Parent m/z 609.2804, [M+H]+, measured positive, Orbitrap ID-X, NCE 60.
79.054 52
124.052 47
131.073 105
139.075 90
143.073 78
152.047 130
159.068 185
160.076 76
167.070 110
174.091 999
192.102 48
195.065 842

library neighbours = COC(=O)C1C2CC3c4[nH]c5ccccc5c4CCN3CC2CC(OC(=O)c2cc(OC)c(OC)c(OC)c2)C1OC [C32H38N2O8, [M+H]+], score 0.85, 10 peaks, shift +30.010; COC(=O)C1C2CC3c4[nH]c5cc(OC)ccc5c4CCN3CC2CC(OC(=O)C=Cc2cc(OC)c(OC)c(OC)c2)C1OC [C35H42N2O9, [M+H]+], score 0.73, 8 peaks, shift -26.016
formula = C33H40N2O9
fragments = 195.065 C10H11O4+; 174.091 C11H12NO+; 159.068 C10H9NO+
class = Alkaloids and derivatives / Yohimbine alkaloids
name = reserpine
smiles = O(C(=O)c1cc(OC)c(OC)c(OC)c1)C1CC2CN3CCc4c([nH]c5cc(OC)ccc45)C3CC2C(C(=O)OC)C1OC
main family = Apocynaceae
